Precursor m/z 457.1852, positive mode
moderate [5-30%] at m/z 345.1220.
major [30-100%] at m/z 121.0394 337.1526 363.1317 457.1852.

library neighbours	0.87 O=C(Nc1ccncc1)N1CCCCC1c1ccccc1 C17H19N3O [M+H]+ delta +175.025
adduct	[M+H]+
neutral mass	456.1773
formula	C24H23F3N4O2
fragments	363.1317 C19H18F3N2O2+, 345.1220 C19H16F3N2O+, 337.1526 C18H20F3N2O+, 121.0394 C6H5N2O+
class	Organoheterocyclic compounds > Piperidines > Benzylpiperidines
smiles	O=C(Nc1cccnc1)N1CCC(Cc2cccc(Oc3ccc(C(F)(F)F)cn3)c2)CC1
instrument	Orbitrap ID-X
collision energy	NCE 20%
